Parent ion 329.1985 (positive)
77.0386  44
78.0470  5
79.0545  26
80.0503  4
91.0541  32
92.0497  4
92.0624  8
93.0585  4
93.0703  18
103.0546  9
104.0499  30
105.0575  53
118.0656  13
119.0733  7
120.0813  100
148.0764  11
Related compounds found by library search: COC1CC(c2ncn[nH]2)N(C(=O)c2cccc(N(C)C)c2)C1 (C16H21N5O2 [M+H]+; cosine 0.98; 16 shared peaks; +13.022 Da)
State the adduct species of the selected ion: [M+H]+
What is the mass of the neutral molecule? 328.1899
Candidate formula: C18H24N4O2
Identify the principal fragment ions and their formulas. 148.0764 C9H10NO+; 120.0813 C8H10N+; 118.0656 C8H8N+; 105.0575 C7H7N+; 104.0499 C7H6N+; 91.0541 C7H7+; 79.0545 C6H7+; 77.0386 C6H5+
Moieties: amide; tertiary amine; aniline nitrogen; benzene ring; piperazine
Annotated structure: Cc1cc(CN2CCN(C(=O)c3cccc(N(C)C)c3)CC2)no1
Name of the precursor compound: N,N-dimethyl-3-{4-[(5-methyl-1,2-oxazol-3-yl)methyl]piperazine-1-carbonyl}aniline
Instrument: Bruker timsTOF Pro 2
Collision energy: 60 eV
